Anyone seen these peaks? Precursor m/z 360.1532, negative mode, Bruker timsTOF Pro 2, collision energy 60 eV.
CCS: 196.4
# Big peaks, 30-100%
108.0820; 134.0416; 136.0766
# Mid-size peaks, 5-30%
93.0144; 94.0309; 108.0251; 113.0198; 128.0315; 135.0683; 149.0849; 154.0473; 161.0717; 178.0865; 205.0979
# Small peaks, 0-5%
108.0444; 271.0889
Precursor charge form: [M-H]-
Best-fit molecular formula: C19H21F2N3O2
Functional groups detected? amide, phenol, aniline nitrogen, benzene ring, pyridine, piperazine, aryl fluoride
What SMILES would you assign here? CC(C)c1cc(C(=O)N2CCN(c3cc(F)ccc3F)CC2)cc(O)n1
